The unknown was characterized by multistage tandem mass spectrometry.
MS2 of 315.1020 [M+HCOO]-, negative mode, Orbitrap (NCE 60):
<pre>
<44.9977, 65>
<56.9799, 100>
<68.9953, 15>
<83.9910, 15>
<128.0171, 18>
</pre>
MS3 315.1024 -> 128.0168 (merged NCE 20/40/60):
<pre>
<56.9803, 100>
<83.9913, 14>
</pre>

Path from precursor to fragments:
C13H19N2O5S- -(C8H13NO4)-> C5H6NOS-
Question: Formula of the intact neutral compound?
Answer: C12H18N2O3S
Question: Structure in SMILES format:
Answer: CC1(NC(=O)c2cnc(C(C)O)s2)CCOCC1
